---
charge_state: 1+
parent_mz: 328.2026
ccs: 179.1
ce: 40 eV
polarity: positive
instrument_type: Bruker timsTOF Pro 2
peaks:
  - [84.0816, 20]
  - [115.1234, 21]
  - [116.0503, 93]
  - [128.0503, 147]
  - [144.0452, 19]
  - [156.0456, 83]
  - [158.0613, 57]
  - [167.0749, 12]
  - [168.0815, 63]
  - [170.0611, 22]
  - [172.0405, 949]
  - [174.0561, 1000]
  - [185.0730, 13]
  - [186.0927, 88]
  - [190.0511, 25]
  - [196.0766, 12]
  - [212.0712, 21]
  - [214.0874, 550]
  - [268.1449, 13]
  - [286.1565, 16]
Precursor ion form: [M+H]+. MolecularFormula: C19H25N3O2. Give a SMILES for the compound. CCCOc1nc2ccccc2cc1C(=O)N1CCC(CNC)C1.
